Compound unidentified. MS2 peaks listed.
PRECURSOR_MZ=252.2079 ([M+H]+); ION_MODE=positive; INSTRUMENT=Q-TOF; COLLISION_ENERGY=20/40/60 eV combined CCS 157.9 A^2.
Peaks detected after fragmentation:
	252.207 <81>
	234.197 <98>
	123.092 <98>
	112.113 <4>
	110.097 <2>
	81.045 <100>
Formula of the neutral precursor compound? C14H25N3O. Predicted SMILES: C1CCC(C(C)(C)O)N1Cc1ccn(C(C)C)n1.
